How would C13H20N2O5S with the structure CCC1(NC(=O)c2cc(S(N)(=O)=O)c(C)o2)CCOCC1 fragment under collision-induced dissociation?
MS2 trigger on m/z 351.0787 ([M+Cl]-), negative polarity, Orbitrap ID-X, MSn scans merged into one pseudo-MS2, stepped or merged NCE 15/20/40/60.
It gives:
strong (>30%): 61.9703 [NOS-] 79.9809 [H2NO2S-] 283.0840 315.1023 [C13H19N2O5S-]
medium (5-30%): 160.0074 [C5H6NO3S-] 186.0230 187.0263 351.0797
